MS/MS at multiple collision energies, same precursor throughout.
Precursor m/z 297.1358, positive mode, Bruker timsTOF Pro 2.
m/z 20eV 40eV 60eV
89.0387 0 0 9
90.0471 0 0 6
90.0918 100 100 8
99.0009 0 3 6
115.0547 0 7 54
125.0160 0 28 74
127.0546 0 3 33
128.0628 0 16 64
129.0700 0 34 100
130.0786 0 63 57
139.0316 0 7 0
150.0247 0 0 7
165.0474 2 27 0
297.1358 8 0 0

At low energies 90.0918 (C4H12NO+) dominates the spectrum; 129.0700 (C10H9+) does so at high energies.
Adduct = [M+H]+
Formula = C15H21ClN2O2
Smiles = CCC(CO)NC(=O)NC1CC(c2ccc(Cl)cc2)C1
Name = 3-[(2R)-1-hydroxybutan-2-yl]-1-[(1r,3r)-3-(4-chlorophenyl)cyclobutyl]urea
